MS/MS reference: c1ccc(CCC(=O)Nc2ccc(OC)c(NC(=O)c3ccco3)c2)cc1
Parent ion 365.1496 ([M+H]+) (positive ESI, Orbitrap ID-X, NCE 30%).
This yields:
dominant, 30-100%: 95.0124 [C5H3O2+]; 165.0656 [C8H9N2O2+]; 233.0920 [C12H13N2O3+]. intermediate, 5-30%: 105.0695 [C8H9+]. minor, 0-5%: 297.1237 [C17H17N2O3+].
